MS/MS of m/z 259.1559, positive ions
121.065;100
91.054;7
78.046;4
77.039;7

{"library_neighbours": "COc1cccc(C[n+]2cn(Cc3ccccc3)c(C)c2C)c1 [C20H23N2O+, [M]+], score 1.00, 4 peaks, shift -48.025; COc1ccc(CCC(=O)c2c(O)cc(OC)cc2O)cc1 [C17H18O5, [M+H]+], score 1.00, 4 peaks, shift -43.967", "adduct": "[M+H]+", "formula": "C14H18N4O", "groups": "methoxy; benzene ring", "smiles": "COc1ccc(CNc2nnc(C3CC3)n2C)cc1", "instrument": "Bruker timsTOF Pro 2", "collision_energy": "40 eV", "ccs": "162.4"}
